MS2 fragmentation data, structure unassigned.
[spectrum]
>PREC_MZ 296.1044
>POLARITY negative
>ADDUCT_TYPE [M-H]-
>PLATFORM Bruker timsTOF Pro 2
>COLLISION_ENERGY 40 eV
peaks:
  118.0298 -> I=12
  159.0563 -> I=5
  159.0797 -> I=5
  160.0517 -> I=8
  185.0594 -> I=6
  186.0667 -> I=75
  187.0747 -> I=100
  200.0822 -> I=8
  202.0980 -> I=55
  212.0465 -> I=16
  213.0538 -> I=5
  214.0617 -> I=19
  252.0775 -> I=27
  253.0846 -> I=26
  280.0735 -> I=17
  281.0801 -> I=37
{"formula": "C16H15N3O3", "groups": "amide; methoxy; benzene ring; furan; pyrazole", "smiles": "COc1cccc(-c2cc(NC(=O)c3ccoc3)n(C)n2)c1", "name": "N-[3-(3-methoxyphenyl)-1-methyl-1H-pyrazol-5-yl]furan-3-carboxamide"}
